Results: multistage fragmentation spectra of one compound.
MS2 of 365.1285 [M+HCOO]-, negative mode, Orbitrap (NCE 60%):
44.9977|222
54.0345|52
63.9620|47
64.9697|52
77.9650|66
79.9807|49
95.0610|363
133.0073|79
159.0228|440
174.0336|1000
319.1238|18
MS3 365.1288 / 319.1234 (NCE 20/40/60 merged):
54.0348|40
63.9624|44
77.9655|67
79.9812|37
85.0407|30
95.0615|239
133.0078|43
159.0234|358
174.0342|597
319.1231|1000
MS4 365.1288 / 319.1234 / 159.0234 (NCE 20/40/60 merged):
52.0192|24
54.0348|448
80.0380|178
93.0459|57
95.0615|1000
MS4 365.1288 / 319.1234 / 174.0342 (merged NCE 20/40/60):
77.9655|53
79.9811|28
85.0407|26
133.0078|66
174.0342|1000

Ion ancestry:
C16H21N4O4S-, minus CH2O2 gives C15H19N4O2S-, minus C10H12N2 gives C5H7N2O2S-
C16H21N4O4S-, minus CH2O2 gives C15H19N4O2S-, minus C10H11N gives C5H8N3O2S-
Candidate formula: C15H20N4O2S. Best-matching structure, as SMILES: c1ccc2c(c1)CC(CNS(=O)(=O)c1cn(C)nc1C)NC2.
